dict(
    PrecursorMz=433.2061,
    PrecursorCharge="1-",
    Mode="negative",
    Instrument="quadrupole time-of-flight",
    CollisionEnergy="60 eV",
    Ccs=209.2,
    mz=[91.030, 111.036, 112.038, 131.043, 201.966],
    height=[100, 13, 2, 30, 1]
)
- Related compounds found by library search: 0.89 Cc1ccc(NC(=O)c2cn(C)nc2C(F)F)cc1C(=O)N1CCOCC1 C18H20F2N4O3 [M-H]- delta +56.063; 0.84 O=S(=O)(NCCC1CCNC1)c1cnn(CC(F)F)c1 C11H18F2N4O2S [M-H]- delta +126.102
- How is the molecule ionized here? [M+HCOO]-
- Possible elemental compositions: C21H26F2N4O (+1.1 ppm), C14H34FN4O3PS (+1.5 ppm), C15H29ClN8O2 (-5.9 ppm); 68 CHNOPSFCl formulas within 10 ppm
- Assigned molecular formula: C21H26F2N4O
- For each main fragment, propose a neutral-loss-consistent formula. 131.043 C5H5F2N2-, 111.036 C5H4FN2-, 91.030 C5H3N2-
- Elucidated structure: Cn1cc(C(=O)NCC2CN(Cc3ccccc3)CC23CCC3)c(C(F)F)n1
